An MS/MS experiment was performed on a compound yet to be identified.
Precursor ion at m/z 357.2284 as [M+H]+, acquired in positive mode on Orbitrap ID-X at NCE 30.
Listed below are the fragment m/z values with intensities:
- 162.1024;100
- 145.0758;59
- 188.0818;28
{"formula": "C20H28N4O2", "rdbe": "9", "groups": "urea; pyridine; imidazole", "smiles": "Cc1ccc2nc(CNC(=O)NC3CCC4(CCOCC4)CC3)cn2c1"}
